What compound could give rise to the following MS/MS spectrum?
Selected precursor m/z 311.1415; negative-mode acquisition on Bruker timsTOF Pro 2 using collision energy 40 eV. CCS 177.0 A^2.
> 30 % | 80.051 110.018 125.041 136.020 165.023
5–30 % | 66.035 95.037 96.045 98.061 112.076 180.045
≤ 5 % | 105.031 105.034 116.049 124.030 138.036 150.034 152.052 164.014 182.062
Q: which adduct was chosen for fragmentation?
[M-H]-
Precursor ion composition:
C15H20FN2O4-
Product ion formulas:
165.023 C8H4FNO2-; 136.020 C7H3FNO-; 125.041 C7H6FO-; 112.076 C6H10NO-; 110.018 C6H3FO-; 98.061 C5H8NO-; 96.045 C5H6NO-; 80.051 C5H6N-
From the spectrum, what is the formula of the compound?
C15H21FN2O4
Functional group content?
alcohol; methoxy; urea; benzene ring; pyrrolidine; aryl fluoride
Translate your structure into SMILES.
COc1ccc(CNC(=O)N2CC(OC)CC2CO)cc1F
